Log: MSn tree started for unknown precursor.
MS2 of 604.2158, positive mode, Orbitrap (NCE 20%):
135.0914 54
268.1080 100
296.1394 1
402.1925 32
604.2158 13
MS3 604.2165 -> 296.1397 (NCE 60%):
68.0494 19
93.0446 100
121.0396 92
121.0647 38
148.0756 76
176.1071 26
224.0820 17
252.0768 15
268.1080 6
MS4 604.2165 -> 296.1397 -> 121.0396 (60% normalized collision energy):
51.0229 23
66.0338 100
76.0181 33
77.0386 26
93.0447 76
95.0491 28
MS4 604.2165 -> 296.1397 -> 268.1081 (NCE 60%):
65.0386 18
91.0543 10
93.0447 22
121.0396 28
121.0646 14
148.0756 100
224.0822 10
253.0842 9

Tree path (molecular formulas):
C32H29F3N5O4+ -(C15H11F3N2O2)-> C17H18N3O2+ -(C2H4)-> C15H14N3O2+
1. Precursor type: [M+H]+
2. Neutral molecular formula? C32H28F3N5O4
3. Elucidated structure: CCOc1ccc(-n2c(C(C)N(Cc3cccnc3)C(=O)Cc3ccc(OC(F)(F)F)cc3)nc3ncccc3c2=O)cc1
